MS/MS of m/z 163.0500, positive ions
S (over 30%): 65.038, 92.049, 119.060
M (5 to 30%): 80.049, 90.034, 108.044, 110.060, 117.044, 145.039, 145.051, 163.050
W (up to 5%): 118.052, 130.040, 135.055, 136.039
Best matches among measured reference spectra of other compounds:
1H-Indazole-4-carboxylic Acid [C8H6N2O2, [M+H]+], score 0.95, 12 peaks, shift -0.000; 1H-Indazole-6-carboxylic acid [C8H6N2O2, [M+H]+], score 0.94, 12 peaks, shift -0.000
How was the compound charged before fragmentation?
[M+H]+
State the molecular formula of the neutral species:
C8H6N2O2
Assign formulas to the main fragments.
145.039 C8H5N2O+; 119.060 C7H7N2+; 117.044 C7H5N2+
Record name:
1H-indazole-5-carboxylic Acid
Propose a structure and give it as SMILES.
O=C(O)c1ccc2[nH]ncc2c1
Instrument:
Orbitrap ID-X
Which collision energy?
45% (normalized)
